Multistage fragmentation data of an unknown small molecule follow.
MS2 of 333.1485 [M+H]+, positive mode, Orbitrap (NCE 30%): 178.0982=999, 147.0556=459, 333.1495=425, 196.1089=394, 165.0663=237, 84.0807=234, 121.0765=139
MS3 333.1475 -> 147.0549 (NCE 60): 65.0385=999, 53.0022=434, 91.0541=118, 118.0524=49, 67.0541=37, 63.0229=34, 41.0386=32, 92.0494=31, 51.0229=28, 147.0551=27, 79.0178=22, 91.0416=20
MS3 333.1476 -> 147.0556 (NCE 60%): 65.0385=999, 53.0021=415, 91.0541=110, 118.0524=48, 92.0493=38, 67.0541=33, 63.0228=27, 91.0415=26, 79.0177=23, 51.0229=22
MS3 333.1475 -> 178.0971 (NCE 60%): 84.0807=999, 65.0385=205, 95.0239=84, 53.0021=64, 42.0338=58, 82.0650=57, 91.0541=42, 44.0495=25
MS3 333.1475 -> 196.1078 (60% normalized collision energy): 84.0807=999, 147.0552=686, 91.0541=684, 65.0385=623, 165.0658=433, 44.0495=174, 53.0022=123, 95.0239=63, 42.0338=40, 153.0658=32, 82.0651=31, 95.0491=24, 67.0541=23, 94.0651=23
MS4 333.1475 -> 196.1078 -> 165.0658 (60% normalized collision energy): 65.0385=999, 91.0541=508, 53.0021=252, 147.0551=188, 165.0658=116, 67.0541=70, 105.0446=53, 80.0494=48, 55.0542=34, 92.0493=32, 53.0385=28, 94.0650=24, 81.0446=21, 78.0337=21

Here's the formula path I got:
C17H22ClN4O+ -(C9H15ClN2)-> C8H7N2O+
C17H22ClN4O+ -(C9H15ClN2)-> C8H7N2O+
C17H22ClN4O+ -(C8H10ClN)-> C9H12N3O+
Give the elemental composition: C17H21ClN4O. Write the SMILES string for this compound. CN1CCCC1c1cc(C(=O)NCCc2ccc(Cl)cc2)n[nH]1.
